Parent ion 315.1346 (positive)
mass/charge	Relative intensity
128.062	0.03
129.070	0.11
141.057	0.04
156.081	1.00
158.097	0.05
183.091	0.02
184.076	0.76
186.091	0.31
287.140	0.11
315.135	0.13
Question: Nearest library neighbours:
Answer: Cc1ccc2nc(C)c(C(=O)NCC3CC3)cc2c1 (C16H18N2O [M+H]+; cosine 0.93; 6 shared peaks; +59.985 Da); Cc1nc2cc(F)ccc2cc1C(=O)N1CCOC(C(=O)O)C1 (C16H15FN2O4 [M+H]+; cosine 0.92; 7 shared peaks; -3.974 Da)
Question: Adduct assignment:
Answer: [M+H]+
Question: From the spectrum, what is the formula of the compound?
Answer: C17H18N2O4
Question: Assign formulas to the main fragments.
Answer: 287.140 C16H19N2O3+, 186.091 C12H12NO+, 184.076 C12H10NO+, 158.097 C11H12N+, 156.081 C11H10N+
Question: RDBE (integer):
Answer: 10
Question: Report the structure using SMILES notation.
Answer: C1COC(C(=O)O)CN1C(=O)c1cc2ccc(C)cc2nc1C
Question: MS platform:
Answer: Bruker timsTOF Pro 2
Question: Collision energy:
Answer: 40 eV
Question: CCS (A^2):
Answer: 171.5
